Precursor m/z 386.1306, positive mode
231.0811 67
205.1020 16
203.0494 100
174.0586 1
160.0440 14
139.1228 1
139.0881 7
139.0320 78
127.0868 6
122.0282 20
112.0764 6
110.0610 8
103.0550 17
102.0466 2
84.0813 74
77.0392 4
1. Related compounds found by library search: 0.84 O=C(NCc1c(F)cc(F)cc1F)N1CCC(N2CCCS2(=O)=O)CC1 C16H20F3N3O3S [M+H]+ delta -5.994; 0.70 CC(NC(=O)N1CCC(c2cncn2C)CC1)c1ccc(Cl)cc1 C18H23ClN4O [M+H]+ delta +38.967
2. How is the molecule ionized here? [M+H]+
3. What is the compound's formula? C17H24ClN3O3S
4. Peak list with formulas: 160.0440 C6H10NO2S+; 122.0282 C3H8NO2S+; 110.0610 C6H8NO+; 103.0550 C8H7+; 84.0813 C5H10N+
5. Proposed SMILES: CC(NC(=O)N1CCC(N2CCCS2(=O)=O)CC1)c1ccc(Cl)cc1
6. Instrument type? Bruker timsTOF Pro 2
7. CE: 40 eV
8. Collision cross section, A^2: 263.3
